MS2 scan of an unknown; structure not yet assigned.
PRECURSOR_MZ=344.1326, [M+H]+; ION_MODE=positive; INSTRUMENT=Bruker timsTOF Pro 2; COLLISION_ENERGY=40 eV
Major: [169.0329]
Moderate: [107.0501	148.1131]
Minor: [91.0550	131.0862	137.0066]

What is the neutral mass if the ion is [M+H]+? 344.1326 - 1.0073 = 343.1253 Da.
Mass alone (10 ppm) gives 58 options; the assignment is C19H21NO3S, error +3.2 ppm, RDBE 10.
Explaining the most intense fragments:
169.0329 C8H9O2S+, loss of C11H13NO
148.1131 C10H14N+, loss of C9H8O3S
Fragment-to-structure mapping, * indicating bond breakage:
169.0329 *Cc1ccccc1S(C)(=O)=O
148.1131 *N1Cc2ccccc2CC1C
Correct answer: CC1Cc2ccccc2CN1C(=O)Cc1ccccc1S(C)(=O)=O with formula C19H21NO3S
